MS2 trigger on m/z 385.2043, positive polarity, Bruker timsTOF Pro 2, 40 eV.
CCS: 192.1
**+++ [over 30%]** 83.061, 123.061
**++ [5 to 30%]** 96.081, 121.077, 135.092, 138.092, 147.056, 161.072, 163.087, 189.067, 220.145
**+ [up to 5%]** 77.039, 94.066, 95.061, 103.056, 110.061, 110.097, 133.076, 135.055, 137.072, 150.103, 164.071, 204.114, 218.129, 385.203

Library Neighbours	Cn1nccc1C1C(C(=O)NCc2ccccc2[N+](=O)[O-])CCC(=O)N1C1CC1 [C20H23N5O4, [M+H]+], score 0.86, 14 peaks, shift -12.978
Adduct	[M+H]+
Candidate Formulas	C23H29ClN2O (+0.5 ppm), C21H25FN4O2 (+2.3 ppm), C20H30ClFN2O2 (-2.5 ppm), C22H34Cl2O (-4.3 ppm), C20H33ClN2OS (-8.3 ppm); 68 CHNOPSFCl formulas within 10 ppm
Formula	C21H25FN4O2
Groups	amide; lactam; benzene ring; pyrazole; aryl fluoride
Name	1-cyclopropyl-N-[(4-fluoro-3-methylphenyl)methyl]-2-(1-methyl-1H-pyrazol-5-yl)-6-oxopiperidine-3-carboxamide
Smiles	Cc1cc(CNC(=O)C2CCC(=O)N(C3CC3)C2c2ccnn2C)ccc1F
